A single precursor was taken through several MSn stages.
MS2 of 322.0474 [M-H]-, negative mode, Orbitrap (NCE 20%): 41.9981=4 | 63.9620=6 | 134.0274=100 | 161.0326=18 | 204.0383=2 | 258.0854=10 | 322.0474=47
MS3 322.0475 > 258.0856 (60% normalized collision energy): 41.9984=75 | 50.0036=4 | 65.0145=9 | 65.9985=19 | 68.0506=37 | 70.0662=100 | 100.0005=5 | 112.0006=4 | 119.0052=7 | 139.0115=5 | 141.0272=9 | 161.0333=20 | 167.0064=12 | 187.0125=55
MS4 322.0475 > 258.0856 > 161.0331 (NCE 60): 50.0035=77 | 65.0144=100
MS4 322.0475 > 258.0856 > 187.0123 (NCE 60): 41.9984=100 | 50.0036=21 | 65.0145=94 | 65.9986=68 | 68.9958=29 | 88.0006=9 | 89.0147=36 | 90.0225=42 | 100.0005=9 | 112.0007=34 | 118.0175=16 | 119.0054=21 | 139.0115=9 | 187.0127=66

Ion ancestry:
C11H11F3N3O3S- -(O2S)-> C11H11F3N3O- -(C5H7NO)-> C6H4F3N2-
C11H11F3N3O3S- -(O2S)-> C11H11F3N3O- -(C4H9N)-> C7H2F3N2O-
Formula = C11H12F3N3O3S
Smiles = O=C(Nc1ccc(C(F)(F)F)nc1)N1CCS(=O)(=O)CC1
